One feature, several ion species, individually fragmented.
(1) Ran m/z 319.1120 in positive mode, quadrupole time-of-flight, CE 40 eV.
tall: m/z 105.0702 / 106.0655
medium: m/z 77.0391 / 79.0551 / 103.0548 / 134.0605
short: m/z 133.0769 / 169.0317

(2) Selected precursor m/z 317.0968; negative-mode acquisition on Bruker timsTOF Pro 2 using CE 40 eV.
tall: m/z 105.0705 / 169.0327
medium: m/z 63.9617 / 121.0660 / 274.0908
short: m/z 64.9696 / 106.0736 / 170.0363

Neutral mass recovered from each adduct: 318.1047 from 319.1120 as [M+H]+, 318.1041 from 317.0968 as [M-H]-.
- Assigned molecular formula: C16H18N2O3S
- Major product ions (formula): from the [M-H]- precursor, 274.0908 C15H16NO2S-, 169.0327 C8H9O2S-, 121.0660 C8H9O-, 105.0705 C8H9-, 63.9617 O2S-
- Candidate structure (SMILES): Cc1ccc(S(=O)(=O)NC(C(N)=O)c2ccccc2)c(C)c1
